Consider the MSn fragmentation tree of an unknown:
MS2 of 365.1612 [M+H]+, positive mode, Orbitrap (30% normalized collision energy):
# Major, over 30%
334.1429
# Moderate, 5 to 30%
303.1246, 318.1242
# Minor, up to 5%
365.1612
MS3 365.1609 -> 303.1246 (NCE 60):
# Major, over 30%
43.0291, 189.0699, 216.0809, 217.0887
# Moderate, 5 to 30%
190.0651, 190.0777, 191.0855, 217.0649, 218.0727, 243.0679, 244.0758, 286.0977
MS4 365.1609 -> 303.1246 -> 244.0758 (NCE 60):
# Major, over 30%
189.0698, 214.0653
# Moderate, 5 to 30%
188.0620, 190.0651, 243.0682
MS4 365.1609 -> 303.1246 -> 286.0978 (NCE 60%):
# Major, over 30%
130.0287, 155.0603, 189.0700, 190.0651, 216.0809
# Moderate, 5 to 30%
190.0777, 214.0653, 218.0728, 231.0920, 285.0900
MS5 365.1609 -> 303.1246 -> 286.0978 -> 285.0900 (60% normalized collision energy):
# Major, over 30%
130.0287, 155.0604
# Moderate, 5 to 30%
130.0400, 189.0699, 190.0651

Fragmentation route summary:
C20H21N4O3+ -(C2H6O2)-> C18H15N4O+ -(CH5N3)-> C17H10NO+
C20H21N4O3+ -(C2H6O2)-> C18H15N4O+ -(H3N)-> C18H12N3O+ -(H)-> C18H11N3O+
{"formula": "C20H20N4O3", "class": "Diphenylfurans", "smiles": "c1cc(-c2ccc(-c3ccc(C(N)=NOC)cc3)o2)ccc1C(N)=NOC"}
